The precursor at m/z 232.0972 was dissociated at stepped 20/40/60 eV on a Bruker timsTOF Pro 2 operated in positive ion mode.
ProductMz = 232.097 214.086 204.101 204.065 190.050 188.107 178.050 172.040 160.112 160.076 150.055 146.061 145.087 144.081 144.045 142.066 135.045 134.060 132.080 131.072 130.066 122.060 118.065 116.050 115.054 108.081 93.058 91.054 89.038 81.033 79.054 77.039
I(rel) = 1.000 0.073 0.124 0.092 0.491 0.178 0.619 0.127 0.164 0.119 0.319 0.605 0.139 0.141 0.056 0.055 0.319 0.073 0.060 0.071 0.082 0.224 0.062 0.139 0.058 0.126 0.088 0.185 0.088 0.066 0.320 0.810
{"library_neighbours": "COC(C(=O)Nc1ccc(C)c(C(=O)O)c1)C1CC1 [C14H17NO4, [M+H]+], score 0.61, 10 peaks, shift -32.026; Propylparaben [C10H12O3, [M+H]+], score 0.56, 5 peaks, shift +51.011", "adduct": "[M+H-CH3OH]+", "candidate_formulas": "C7H17N7O2S (-1.2 ppm), C14H17NO4 (+1.4 ppm), C12H14FN5O (-8.0 ppm); 14 CHNOPSFCl formulas within 10 ppm", "formula": "C14H17NO4", "precursor_ion": "C13H14NO3+", "fragments": "178.050 C9H8NO3+; 146.061 C9H8NO+; 77.039 C6H5+", "diagnostic_ions": "77.039 = phenyl", "groups": "carboxylic acid, amide, methoxy, benzene ring", "smiles": "COC(C(=O)Nc1ccc(C(=O)O)c(C)c1)C1CC1"}
